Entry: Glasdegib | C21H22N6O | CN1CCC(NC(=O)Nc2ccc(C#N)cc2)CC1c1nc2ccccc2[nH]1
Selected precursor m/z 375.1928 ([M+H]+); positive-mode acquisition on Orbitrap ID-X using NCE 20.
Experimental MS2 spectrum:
96.0804 100
119.0600 30
231.1602 2
257.1395 46
375.1931 3
